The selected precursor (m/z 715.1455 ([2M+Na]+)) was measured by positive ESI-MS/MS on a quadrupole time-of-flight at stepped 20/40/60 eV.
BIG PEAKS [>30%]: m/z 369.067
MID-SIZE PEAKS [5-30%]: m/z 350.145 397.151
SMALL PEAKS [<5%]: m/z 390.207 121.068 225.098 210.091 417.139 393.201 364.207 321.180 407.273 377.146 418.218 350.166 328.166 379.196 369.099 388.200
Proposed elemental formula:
C17H15FN2O3S
Give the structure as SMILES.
c1ccc2c(CNS(=O)(=O)c3cc(C)ccc3F)cc(=O)[nH]c2c1
